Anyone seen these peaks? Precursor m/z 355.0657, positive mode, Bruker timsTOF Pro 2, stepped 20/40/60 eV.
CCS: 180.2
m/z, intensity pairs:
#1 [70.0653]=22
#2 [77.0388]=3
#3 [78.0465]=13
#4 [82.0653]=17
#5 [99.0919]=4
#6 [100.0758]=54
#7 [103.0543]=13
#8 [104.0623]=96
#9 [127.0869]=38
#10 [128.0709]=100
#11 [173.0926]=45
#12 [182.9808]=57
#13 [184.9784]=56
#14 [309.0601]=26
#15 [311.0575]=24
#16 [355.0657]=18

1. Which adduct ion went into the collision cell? [M+H]+
2. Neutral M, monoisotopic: 354.0579
3. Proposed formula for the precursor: C15H20BrN2O3+
4. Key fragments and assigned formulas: 182.9808 C8H8Br+, 128.0709 C6H10NO2+, 104.0623 C8H8+
5. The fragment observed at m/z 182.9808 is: C8H8Br+
6. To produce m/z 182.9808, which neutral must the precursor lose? C7H12N2O3
7. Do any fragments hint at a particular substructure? 70.0653 = pyrrolinium (proline/pyrrolidine immonium)
8. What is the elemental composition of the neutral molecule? C15H19BrN2O3
9. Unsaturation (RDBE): 7
10. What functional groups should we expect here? carboxylic acid; amide; tertiary amine; benzene ring; pyrrolidine; aryl bromide
11. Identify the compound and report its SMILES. CC(NC(=O)CN1CCCC1C(=O)O)c1ccc(Br)cc1
12. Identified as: 1-({[1-(4-bromophenyl)ethyl]carbamoyl}methyl)pyrrolidine-2-carboxylic acid
